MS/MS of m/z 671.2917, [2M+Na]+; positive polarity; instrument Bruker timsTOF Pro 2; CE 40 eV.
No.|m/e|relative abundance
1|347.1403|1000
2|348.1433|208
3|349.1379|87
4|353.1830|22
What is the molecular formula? C16H24N2O3S. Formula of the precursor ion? C32H48N4NaO6S2+.
